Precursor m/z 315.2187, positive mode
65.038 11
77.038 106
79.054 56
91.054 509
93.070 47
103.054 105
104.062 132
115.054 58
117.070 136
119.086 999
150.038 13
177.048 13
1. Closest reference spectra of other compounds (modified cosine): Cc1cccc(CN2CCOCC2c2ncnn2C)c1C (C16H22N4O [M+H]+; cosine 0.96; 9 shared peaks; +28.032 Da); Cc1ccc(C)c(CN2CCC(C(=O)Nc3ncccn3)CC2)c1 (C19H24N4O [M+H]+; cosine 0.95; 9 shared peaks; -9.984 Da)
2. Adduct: [M+H]+
3. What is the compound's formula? C18H26N4O
4. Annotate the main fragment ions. 119.086 C9H11+; 117.070 C9H9+; 104.062 C8H8+; 91.054 C7H7+; 77.038 C6H5+
5. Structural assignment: Cc1ccc(CN2CCCN(Cc3noc(C)n3)CC2)c(C)c1
6. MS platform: Bruker timsTOF Pro 2
7. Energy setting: 60 eV
8. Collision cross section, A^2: 174.9
